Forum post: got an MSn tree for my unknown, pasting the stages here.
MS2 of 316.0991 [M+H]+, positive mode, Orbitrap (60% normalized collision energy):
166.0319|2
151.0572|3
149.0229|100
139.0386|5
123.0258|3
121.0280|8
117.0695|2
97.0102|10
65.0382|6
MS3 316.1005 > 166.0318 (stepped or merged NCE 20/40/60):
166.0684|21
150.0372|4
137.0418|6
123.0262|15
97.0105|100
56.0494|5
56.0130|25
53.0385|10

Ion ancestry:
C17H18NO3S+ -(C9H10O2)-> C8H8NOS+
{"formula": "C17H17NO3S", "smiles": "O=C(c1ccc2c(c1)OCO2)N1CCC(c2cccs2)CC1"}
